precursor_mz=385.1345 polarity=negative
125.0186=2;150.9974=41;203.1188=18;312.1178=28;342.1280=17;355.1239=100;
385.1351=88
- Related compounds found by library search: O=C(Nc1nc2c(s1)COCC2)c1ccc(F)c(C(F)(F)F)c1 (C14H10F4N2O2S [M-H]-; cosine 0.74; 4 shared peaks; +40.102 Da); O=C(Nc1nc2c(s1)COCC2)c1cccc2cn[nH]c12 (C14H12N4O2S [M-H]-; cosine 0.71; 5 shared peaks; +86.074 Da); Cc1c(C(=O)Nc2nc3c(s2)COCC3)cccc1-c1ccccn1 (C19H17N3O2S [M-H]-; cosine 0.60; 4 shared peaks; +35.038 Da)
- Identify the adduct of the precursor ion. [M-H]-
- Which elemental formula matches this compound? C19H22N4O3S
- Interpreted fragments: 355.1239 C18H19N4O2S-; 312.1178 C17H18N3OS-; 150.9974 C6H3N2OS-
- Putative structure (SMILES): NC(=O)C1(c2ccccc2)CCN(C(=O)Nc2nc3c(s2)COCC3)CC1
- MS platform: Bruker timsTOF Pro 2
- Collision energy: 20 eV
- Collision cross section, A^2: 200.0
